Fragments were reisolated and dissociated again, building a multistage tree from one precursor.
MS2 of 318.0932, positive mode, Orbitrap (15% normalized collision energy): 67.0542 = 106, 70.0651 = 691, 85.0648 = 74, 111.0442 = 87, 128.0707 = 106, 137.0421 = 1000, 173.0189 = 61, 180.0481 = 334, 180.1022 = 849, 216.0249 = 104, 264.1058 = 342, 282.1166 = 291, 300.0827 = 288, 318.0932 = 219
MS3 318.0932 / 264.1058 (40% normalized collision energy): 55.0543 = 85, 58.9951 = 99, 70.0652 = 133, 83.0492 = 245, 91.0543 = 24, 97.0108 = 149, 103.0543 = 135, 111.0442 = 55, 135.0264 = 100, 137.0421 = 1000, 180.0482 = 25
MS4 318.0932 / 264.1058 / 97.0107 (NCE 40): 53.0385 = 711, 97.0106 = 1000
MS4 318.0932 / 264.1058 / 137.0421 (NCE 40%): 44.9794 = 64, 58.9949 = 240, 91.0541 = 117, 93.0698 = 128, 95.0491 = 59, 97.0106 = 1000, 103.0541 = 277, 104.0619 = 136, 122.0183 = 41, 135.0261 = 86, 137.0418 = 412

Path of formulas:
C14H21ClNO3S+, minus ClH3O gives C14H18NO2S+, minus C9H13NO2 gives C5H5S+
C14H21ClNO3S+, minus ClH3O gives C14H18NO2S+, minus C6H9NO2 gives C8H9S+
adduct	[M+H]+
formula	C14H20ClNO3S
smiles	O=C(NCCCCc1ccc(Cl)s1)C(O)C1(O)CCC1
